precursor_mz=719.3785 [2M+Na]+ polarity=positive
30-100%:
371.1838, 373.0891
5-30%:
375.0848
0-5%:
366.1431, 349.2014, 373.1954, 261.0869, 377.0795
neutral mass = 348.1950
formula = C21H24N4O
fragments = 371.1838 C21H24N4NaO+
instrument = Bruker timsTOF Pro 2
collision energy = stepped 20/40/60 eV
ccs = 254.5
